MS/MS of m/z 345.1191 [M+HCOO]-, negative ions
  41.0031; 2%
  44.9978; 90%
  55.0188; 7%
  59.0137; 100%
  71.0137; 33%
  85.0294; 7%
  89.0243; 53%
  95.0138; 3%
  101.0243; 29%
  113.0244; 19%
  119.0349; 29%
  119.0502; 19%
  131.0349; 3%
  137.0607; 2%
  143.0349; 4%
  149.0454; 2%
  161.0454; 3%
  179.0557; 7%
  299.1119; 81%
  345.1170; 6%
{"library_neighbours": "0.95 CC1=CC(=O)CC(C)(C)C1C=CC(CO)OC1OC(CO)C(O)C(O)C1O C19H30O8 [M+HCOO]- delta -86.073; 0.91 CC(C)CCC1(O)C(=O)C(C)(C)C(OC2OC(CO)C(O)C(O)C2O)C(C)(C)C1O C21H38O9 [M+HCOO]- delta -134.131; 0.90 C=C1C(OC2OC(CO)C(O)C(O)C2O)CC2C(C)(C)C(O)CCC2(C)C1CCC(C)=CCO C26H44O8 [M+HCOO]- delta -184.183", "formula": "C14H20O7", "np_class": "Shikimates and Phenylpropanoids > Phenylethanoids (C6-C2) > Phenylethanoids", "smiles": "OCC1OC(OCCc2ccc(O)cc2)C(O)C(O)C1O", "name": "Salidroside", "reported_from": "Rhodiola rosea, Rhodiola sachalinensis and others", "instrument": "Orbitrap ID-X, MSn scans merged into one pseudo-MS2", "collision_energy": "NCE 15/20/40/60 merged"}
